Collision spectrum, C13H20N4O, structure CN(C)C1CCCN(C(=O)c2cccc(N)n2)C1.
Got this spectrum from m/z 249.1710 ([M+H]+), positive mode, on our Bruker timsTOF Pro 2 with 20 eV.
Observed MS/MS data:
93.045 <4%> C5H5N2+, 121.040 <9%> C6H5N2O+, 150.067 <8%> C7H8N3O+, 204.114 <100%> C11H14N3O+, 249.172 <25%> C13H21N4O+
